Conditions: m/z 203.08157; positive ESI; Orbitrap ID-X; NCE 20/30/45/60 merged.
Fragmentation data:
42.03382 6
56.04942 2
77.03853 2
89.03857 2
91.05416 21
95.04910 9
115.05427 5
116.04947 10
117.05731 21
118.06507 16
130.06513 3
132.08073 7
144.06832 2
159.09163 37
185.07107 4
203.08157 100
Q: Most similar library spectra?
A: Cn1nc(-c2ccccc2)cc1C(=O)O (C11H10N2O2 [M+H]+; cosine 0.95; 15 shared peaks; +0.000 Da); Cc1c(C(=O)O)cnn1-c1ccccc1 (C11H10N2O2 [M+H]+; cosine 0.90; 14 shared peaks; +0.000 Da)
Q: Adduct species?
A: [M+H]+
Q: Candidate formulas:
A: C11H10N2O2 (+0.3 ppm), C8H14ClF3 (+3.4 ppm), C6H13F3N2S (-4.3 ppm), C6H11ClN6 (+4.6 ppm)
Q: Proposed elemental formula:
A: C11H10N2O2
Q: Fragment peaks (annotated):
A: 185.07107 C11H9N2O+, 159.09163 C10H11N2+
Q: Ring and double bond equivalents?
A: 8
Q: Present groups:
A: carboxylic acid, benzene ring, pyrazole
Q: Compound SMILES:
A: Cn1ncc(C(=O)O)c1-c1ccccc1
